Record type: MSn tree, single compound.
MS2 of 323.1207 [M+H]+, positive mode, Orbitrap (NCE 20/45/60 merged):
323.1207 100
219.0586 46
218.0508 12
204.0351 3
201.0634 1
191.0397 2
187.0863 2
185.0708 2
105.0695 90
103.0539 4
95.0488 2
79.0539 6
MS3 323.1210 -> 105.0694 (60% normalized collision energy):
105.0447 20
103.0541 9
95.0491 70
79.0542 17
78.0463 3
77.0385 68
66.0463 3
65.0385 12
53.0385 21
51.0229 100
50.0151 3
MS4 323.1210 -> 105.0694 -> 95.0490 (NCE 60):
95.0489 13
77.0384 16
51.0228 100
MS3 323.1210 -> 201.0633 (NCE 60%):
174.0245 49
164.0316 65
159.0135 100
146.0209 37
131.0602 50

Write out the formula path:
C19H19N2OS+ -(C11H10N2OS)-> C8H9+
1. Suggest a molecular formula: C19H18N2OS
2. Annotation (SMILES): COc1ccc(-c2ccc(SCc3ccccc3C)nn2)cc1
